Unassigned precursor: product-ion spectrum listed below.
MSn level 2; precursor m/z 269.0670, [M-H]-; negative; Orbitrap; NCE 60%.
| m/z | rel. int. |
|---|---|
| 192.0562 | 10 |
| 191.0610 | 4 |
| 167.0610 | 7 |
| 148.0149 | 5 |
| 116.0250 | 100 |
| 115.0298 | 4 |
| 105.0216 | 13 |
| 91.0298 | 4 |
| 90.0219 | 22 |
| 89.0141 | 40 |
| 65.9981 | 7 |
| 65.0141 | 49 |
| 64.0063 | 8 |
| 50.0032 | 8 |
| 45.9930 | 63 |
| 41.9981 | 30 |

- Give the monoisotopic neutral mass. 270.0753
- PRECURSOR_FORMULA: C13H9N4O3-
- Assign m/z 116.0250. C6H2N3-
- Give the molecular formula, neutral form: C13H10N4O3
- How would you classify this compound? Organoheterocyclic compounds > Benzoxadiazoles
- Propose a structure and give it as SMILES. O=[N+]([O-])c1ccc(NCc2ccccc2)c2nonc12
